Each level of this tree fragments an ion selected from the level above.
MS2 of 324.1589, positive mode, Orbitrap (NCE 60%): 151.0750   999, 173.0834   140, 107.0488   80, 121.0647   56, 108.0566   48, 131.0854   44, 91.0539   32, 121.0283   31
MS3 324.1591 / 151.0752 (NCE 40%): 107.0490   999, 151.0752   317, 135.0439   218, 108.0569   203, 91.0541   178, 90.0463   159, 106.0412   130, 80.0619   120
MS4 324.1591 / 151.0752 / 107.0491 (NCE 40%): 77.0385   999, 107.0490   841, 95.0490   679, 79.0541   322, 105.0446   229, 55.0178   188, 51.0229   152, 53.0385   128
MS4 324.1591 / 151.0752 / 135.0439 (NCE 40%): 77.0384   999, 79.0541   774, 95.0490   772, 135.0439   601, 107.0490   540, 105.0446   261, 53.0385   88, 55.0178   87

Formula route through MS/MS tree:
C20H22NO3+, minus C11H11NO gives C9H11O2+, minus C2H4O gives C7H7O+
C20H22NO3+, minus C11H11NO gives C9H11O2+, minus CH4 gives C8H7O2+
Q: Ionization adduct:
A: [M+H]+
Q: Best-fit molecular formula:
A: C20H21NO3
Q: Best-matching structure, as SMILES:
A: COc1ccc(CCc2cc(=O)c3ccccc3n2C)cc1OC
